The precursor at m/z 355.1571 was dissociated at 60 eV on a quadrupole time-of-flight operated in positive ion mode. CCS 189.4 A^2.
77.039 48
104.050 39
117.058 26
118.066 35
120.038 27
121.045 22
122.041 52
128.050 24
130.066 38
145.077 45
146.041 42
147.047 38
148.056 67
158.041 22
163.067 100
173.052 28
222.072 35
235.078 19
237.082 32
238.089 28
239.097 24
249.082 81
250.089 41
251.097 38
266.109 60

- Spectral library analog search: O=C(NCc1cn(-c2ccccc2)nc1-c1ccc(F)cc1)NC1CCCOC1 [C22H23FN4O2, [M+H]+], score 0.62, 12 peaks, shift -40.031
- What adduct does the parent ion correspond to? [M+H]+
- What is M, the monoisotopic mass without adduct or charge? 354.1492
- Possible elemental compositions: C12H19FN10S (-0.2 ppm), C19H19FN4O2 (+1.7 ppm), C16H23FN4O2S (-7.8 ppm); 69 CHNOPSFCl formulas within 10 ppm
- So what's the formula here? C19H19FN4O2
- List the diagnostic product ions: 77.039 = phenyl
- Predicted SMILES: CCONC(=O)NCc1cn(-c2ccccc2)nc1-c1ccc(F)cc1
